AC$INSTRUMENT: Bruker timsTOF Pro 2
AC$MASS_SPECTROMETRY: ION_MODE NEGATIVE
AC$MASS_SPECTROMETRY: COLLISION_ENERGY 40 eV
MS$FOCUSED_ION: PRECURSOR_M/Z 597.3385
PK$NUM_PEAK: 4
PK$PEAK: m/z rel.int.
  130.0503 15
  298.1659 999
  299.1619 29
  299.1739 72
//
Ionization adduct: [2M-H]-. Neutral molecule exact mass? 299.1733. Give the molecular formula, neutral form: C15H25NO5. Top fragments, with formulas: 298.1659 C15H24NO5-. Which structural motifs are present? carboxylic acid; amide; morpholine. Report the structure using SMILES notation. CC(OC1CCCCCC1)C(=O)N1CCOC(C(=O)O)C1. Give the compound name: 4-[2-(cycloheptyloxy)propanoyl]morpholine-2-carboxylic acid.
